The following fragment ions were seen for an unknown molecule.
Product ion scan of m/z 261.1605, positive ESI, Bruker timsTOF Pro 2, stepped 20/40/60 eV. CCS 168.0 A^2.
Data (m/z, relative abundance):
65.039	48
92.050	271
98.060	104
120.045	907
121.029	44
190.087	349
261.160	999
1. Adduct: [M+H]+
2. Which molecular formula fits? C15H20N2O2
3. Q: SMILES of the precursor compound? CCCC(=O)Nc1ccc(C(=O)N2CCCC2)cc1
